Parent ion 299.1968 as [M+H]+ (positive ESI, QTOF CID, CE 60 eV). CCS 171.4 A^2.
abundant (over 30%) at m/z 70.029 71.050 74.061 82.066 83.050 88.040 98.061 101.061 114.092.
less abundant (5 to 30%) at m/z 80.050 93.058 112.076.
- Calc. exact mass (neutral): 298.1893
- Precursor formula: C15H27N2O4+
- Which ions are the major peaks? 114.092 C6H12NO+, 98.061 C5H8NO+, 88.040 C3H6NO2+, 83.050 C5H7O+, 82.066 C5H8N+, 74.061 C3H8NO+, 71.050 C4H7O+, 70.029 C3H4NO+
- What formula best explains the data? C15H26N2O4
- Notes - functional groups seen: urea; morpholine
- Molecular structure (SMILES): CC(C)OC1CC(NC(=O)N2CCOC3(CCOC3)C2)C1
